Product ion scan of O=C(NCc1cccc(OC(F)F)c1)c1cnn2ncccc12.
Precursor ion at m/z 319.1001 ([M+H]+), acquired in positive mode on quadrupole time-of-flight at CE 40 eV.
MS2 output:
strong (>30%): 157.047 [C8H7F2O+] 146.036 109.045 [C7H6F+]
medium (5-30%): 233.082 [C14H9N4+] 132.045 120.056 [C6H6N3+] 107.050
weak (<5%): 181.076 163.075 148.049 [C7H6N3O+] 121.040 83.030 77.038 [C6H5+]
CCS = 174.2
